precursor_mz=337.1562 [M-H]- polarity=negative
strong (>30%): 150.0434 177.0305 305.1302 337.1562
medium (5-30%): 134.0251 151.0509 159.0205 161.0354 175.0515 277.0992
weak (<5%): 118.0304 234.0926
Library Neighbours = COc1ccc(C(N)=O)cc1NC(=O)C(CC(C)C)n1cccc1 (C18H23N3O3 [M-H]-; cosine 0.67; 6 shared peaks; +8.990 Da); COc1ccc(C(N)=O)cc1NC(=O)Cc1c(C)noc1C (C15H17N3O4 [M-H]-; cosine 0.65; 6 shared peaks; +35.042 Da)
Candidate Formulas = C11H24FN6O3P (+1.0 ppm), C20H22N2O3 (+1.3 ppm), C18H21F3N2O (+8.5 ppm); 45 CHNOPSFCl formulas within 10 ppm
Formula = C20H22N2O3
Fragments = 305.1302 C19H17N2O2-; 277.0992 C17H13N2O2-; 177.0305 C8H5N2O3-; 150.0434 C7H6N2O2-; 134.0251 C7H4NO2-
Rdbe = 11
Smiles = COc1ccc(C(N)=O)cc1NC(=O)CC1CCCc2ccccc21
Name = 4-methoxy-3-[2-(1,2,3,4-tetrahydronaphthalen-1-yl)acetamido]benzamide
Instrument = Bruker timsTOF Pro 2
Collision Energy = 20/40/60 eV combined
Ccs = 188.2
